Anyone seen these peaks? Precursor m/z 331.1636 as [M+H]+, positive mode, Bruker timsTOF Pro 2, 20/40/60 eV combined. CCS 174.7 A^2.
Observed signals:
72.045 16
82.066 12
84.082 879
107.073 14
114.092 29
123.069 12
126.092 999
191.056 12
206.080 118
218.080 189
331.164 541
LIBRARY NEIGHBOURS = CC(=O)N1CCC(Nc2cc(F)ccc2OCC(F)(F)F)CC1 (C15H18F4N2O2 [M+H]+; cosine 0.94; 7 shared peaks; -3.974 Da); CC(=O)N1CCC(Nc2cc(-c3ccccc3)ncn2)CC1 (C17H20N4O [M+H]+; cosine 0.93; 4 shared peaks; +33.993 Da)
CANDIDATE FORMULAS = C12H27ClN2O6 (+1.7 ppm), C16H21F3N2O2 (+2.5 ppm), C14H26F3O3P (-2.6 ppm), C14H26N4OS2 (+4.6 ppm), C15H29ClF2OS (-9.8 ppm); 47 CHNOPSFCl formulas within 10 ppm
FORMULA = C16H21F3N2O2
FRAGMENTS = 218.080 C10H11F3NO+, 206.080 C9H11F3NO+, 126.092 C7H12NO+, 84.082 C5H10N+
SMILES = CC(=O)N1CCC(Nc2cccc(OCC(F)(F)F)c2C)CC1
NAME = 1-(4-{[2-methyl-3-(2,2,2-trifluoroethoxy)phenyl]amino}piperidin-1-yl)ethan-1-one
